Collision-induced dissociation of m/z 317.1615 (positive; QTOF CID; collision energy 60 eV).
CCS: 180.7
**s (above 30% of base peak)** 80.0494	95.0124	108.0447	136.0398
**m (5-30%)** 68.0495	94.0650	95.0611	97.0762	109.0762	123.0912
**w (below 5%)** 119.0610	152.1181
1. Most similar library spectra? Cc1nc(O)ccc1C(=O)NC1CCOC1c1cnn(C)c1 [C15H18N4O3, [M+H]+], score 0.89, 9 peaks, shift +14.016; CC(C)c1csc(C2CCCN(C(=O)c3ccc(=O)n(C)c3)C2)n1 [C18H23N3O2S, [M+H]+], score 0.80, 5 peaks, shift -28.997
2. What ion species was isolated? [M+H]+
3. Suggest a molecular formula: C16H20N4O3
4. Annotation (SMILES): Oc1ccc(C(=O)NC2CCOC2c2cn(C)nc2C)c(C)n1
